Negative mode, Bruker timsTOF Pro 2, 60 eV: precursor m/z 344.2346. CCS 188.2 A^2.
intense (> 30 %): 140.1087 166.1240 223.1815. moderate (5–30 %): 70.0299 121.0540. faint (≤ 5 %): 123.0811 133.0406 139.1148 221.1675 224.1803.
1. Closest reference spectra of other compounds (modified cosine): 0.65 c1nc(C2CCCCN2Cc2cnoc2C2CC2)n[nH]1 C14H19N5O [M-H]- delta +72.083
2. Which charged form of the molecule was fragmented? [M-H]-
3. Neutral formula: C20H31N3O2
4. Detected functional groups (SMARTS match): amide, tertiary amine, pyridine, piperidine
5. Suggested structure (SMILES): Cc1ccc(O)c(CN2CCC(NC(=O)CC3CCCCC3)CC2)n1
6. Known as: 2-cyclohexyl-N-{1-[(3-hydroxy-6-methylpyridin-2-yl)methyl]piperidin-4-yl}acetamide
